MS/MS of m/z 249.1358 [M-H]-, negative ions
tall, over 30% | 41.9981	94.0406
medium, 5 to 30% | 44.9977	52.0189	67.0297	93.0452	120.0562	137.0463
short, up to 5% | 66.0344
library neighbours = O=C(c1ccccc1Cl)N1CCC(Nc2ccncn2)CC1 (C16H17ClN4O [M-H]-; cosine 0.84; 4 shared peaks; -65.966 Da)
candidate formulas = C12H18N4O2 (+0.4 ppm), C7H19ClN8 (+3.8 ppm), C9H19FN4O3 (-4.2 ppm); 4 CHNOPSFCl formulas within 5 ppm
formula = C12H18N4O2
precursor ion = C12H17N4O2-
fragments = 120.0562 C6H6N3-, 94.0406 C4H4N3-, 41.9981 CNO-
smiles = CC(Nc1ccc(C(N)=O)nn1)C1CCOCC1
instrument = Orbitrap ID-X
collision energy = 60% (normalized)
